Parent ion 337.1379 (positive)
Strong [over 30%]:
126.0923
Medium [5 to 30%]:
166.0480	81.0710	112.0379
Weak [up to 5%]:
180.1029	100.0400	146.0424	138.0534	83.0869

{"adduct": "[M+H]+", "neutral_mass": "336.1297", "candidate_formulas": "C14H19F3N2O4 (+2.8 ppm), C17H18F2N2O3 (+6.2 ppm), C14H25ClN2O3S (+9.5 ppm); 65 CHNOPSFCl formulas within 10 ppm", "formula": "C14H19F3N2O4", "fragments": "166.0480 C6H7F3NO+; 126.0923 C7H12NO+; 112.0379 C3H5F3N+; 81.0710 C6H9+", "smiles": "O=C(O)C1CCC(NC(=O)C2CC(=O)N(CC(F)(F)F)C2)CC1", "instrument": "Bruker timsTOF Pro 2", "collision_energy": "40 eV", "ccs": "168.7"}
